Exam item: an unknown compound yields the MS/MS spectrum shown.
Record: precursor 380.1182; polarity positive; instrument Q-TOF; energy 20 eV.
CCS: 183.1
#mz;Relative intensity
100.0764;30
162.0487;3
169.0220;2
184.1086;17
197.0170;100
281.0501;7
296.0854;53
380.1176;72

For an [M+H]+ ion, the uncharged species has mass 380.1182 - 1.0073 = 379.1109 Da.
formula_candidates=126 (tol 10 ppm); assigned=C18H19ClFN3O3; error=+2.7 ppm; rdbe=10
Observed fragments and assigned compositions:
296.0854 C15H16ClFNO2+, loss of C3H4N2O
197.0170 C10H7ClFO+, loss of C8H13N3O2
184.1086 C8H14N3O2+, loss of C10H6ClFO
100.0764 C5H10NO+, loss of C13H10ClFN2O2
Candidate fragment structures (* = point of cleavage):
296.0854 *C1CC(OC)CN1C(=O)C1CC1c1c(F)cccc1Cl
197.0170 *C(=O)C1CC1c1c(F)cccc1Cl
184.1086 *N1CC(OC)CC1c1nnc(C)o1
100.0764 *C1CC(OC)CN1*
Formula C18H19ClFN3O3 - structure COC1CC(c2nnc(C)o2)N(C(=O)C2CC2c2c(F)cccc2Cl)C1.
